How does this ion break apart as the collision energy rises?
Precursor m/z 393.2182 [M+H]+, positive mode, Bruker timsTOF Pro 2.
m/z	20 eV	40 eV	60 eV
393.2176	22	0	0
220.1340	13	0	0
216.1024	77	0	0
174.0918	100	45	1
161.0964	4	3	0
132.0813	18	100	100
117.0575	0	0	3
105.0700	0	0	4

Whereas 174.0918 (C11H12NO+) is the most intense fragment under gentle conditions, 132.0813 (C9H10N+) prevails under harsh ones.
Fragments	220.1340 C13H18NO2+, 216.1024 C13H14NO2+, 174.0918 C11H12NO+, 132.0813 C9H10N+
Formula	C24H28N2O3
Smiles	COc1cccc(C2(CNC(=O)CC3c4ccccc4CCN3C(C)=O)CC2)c1
